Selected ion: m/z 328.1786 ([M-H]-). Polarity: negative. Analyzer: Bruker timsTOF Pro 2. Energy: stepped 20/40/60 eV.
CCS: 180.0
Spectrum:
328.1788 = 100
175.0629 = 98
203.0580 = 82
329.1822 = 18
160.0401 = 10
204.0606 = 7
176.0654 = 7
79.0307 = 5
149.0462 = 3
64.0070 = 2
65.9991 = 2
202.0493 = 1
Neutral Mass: 329.1852
Precursor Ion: C17H22N5O2-
Fragments: 203.0580 C9H7N4O2-; 175.0629 C8H7N4O-
Formula: C17H23N5O2
Rdbe: 9
Groups: amide, pyrazole, pyrimidine
Smiles: C1CCC(C2CN(C(=O)CCc3nc4c(cnn4C)c(=O)[nH]3)C2)C1
